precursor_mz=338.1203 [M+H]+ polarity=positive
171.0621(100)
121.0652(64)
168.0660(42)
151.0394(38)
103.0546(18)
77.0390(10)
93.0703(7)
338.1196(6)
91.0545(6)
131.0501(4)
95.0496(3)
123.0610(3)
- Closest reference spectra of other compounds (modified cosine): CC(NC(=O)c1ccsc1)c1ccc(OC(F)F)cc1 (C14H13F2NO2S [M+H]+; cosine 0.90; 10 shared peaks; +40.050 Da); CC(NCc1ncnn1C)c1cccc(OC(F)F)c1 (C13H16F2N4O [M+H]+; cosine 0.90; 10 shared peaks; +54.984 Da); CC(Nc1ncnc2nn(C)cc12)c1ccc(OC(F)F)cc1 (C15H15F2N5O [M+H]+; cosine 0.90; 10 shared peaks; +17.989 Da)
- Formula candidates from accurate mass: C17H17F2NO4 (+1.4 ppm), C20H19NO2S (-1.9 ppm), C12H17F6NO3 (+5.2 ppm), C16H19NO7 (-9.3 ppm); 62 CHNOPSFCl formulas within 10 ppm
- Deduce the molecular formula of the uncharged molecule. C17H17F2NO4
- Calculated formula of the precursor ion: C17H18F2NO4+
- Major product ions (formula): 171.0621 C9H9F2O+, 168.0660 C8H10NO3+, 151.0394 C8H7O3+, 121.0652 C8H9O+, 103.0546 C8H7+
- RDB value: 9
- Report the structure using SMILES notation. COc1ccc(C(=O)NC(C)c2ccc(OC(F)F)cc2)c(O)c1
- Which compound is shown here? N-{1-[4-(difluoromethoxy)phenyl]ethyl}-2-hydroxy-4-methoxybenzamide
- Which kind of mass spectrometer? Bruker timsTOF Pro 2
- CE: stepped 20/40/60 eV
- Collision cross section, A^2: 179.4
